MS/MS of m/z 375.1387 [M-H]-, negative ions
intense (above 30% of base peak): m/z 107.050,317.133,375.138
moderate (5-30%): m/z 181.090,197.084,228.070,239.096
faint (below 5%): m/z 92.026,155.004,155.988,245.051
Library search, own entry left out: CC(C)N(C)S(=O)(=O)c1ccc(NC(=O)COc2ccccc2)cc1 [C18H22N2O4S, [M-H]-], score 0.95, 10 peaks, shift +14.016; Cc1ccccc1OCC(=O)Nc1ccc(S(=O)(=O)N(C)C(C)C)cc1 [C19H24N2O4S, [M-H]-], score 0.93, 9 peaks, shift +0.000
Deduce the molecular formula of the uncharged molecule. C19H24N2O4S
What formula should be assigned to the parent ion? C19H23N2O4S-
Annotate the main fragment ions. 317.133 C17H21N2O2S-, 245.051 C13H11NO2S-, 239.096 C15H13NO2-, 107.050 C7H7O-, 92.026 C6H4O-
Structure, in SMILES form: c1(S(=O)(=O)N(C)C(C)C)ccc(NC(=O)COc2cccc(C)c2)cc1
Instrument: Bruker timsTOF Pro 2
Which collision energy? stepped 20/40/60 eV
Collision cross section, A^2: 208.2
